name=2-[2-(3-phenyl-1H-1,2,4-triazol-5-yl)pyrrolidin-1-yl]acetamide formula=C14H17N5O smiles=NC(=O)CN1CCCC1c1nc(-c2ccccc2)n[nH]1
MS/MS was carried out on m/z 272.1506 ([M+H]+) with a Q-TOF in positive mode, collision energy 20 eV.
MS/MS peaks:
227.1297: 100 <C13H15N4+> / 272.1514: 39 <C14H18N5O+> / 127.0874: 32 <C6H11N2O+> / 198.1033: 5 <C12H12N3+> / 146.0723: 4 <C8H8N3+>
CCS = 163.8
